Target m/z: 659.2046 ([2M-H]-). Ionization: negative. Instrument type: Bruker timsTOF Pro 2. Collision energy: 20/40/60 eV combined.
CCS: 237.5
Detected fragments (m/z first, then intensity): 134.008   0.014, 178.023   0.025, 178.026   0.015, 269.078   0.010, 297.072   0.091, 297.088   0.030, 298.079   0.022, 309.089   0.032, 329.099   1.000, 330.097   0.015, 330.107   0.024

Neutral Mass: 330.1052
Formula: C12H13F3N6O2
Fragments: 297.072 C11H8F3N6O-
Smiles: c1(C(=O)N2CC(OC)C(c3c[nH]nn3)C2)cc(C(F)(F)F)n[nH]1
